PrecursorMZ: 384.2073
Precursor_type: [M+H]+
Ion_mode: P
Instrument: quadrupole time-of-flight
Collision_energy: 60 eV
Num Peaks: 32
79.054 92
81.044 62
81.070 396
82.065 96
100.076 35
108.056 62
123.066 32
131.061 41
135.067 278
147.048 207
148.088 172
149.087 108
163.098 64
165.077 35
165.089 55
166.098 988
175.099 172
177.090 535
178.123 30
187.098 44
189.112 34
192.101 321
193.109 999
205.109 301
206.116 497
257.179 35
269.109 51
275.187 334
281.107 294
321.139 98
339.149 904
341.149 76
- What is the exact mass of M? 383.1991
- State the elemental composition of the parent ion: C17H30N5O3S+
- Key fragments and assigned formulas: 339.149 C15H23N4O3S+; 275.187 C15H23N4O+; 193.109 C9H13N4O+; 166.098 C8H12N3O+; 81.070 C6H9+
- Determine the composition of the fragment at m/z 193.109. C9H13N4O+
- From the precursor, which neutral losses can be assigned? C2H7N (dimethylamine or ethylamine) to 339.149
- Give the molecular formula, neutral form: C17H29N5O3S
- Note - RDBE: 6
- Which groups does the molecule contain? alcohol; tertiary amine; aniline nitrogen; pyrrolidine; pyrimidine
- Canonical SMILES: CN(C)CC1CC(O)CN1c1cc(NCC2CCS(=O)(=O)CC2)ncn1
